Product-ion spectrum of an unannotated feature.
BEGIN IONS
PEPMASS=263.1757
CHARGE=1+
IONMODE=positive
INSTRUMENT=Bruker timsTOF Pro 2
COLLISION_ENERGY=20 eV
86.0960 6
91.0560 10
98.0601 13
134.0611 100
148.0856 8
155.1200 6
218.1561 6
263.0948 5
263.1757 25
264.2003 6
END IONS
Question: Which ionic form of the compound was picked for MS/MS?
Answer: [M+H]+
Question: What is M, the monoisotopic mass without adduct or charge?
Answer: 262.1681
Question: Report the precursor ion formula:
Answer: C15H23N2O2+
Question: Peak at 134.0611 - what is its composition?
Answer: C8H8NO+
Question: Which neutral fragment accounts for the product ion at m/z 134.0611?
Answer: C7H15NO
Question: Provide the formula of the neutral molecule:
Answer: C15H22N2O2
Question: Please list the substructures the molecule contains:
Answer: amide, primary amine, benzene ring
Question: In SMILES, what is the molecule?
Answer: CN(CC1CCOCC1)C(=O)c1ccc(CN)cc1
